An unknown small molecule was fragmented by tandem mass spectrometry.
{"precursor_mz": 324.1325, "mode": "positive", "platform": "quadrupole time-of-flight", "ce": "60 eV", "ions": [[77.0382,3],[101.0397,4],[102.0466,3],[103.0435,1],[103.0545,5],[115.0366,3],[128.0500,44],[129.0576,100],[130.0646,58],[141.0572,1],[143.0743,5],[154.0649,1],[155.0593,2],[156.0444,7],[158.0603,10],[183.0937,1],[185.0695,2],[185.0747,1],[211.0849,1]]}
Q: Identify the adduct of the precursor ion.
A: [M+H]+
Q: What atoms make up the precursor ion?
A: C16H17F3N3O+
Q: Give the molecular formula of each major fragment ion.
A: 158.0603 C10H8NO+; 156.0444 C10H6NO+; 130.0646 C9H8N+; 129.0576 C9H7N+; 128.0500 C9H6N+
Q: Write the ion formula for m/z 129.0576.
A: C9H7N+
Q: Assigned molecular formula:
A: C16H16F3N3O
Q: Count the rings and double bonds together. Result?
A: 9
Q: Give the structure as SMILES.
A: NC1CCC(C(F)(F)F)N(C(=O)c2ccc3ncccc3c2)C1
Q: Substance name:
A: 1-(quinoline-6-carbonyl)-6-(trifluoromethyl)piperidin-3-amine
